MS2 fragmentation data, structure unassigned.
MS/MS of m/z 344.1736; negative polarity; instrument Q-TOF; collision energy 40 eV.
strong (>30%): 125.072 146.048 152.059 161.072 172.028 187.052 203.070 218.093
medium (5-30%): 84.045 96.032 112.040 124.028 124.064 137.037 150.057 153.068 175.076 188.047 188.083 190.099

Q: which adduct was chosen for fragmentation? [M-H]-
Neutral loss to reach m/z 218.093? C6H10N2O
Q: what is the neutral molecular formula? C17H23N5O3
RDB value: 9
Translate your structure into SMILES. CCc1onc(C)c1NC(=O)C1CC(=O)N(C)C1c1cnn(C)c1C
